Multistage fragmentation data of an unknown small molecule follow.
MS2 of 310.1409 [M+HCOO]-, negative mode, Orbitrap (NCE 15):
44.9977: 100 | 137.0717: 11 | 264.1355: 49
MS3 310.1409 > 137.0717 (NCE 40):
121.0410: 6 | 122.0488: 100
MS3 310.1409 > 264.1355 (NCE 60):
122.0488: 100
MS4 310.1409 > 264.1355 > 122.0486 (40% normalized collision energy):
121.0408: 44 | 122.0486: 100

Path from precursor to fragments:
C14H20N3O5- -(C7H11NO4)-> C7H9N2O-
C14H20N3O5- -(CH2O2)-> C13H18N3O3- -(C7H12NO2)-> C6H6N2O-
FORMULA	C13H19N3O3
SMILES	COc1ccc(NC(=O)NCC2CCCO2)c(C)n1
